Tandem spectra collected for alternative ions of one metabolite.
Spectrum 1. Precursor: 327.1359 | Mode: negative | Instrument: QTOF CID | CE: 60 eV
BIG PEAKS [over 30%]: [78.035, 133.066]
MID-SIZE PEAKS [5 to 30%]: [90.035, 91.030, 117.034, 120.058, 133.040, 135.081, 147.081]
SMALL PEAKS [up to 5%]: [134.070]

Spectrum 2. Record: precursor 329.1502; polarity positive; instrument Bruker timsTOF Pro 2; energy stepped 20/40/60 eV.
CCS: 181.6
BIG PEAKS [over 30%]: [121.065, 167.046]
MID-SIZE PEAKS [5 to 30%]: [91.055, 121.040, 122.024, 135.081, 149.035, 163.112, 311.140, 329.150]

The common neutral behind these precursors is 328.1432 from 327.1359 as [M-H]-, 328.1429 from 329.1502 as [M+H]+.
1. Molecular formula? C18H20N2O4
2. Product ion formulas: from the [M+H]+ precursor, 167.046 C7H7N2O3+, 163.112 C11H15O+, 122.024 C6H4NO2+, 121.040 C6H5N2O+, 91.055 C7H7+
3. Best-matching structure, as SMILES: COc1cccc(C(C)(C)CNC(=O)c2cccc(C(=O)O)n2)c1
